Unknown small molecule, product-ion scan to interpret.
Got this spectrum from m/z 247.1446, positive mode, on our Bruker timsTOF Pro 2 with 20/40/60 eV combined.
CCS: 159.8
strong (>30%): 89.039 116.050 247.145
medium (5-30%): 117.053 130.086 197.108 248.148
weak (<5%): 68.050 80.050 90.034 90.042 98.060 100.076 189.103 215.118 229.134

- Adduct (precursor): [M+H]+
- What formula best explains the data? C14H18N2O2
- SMILES: COC1CC(CO)N(Cc2ccc(C#N)cc2)C1
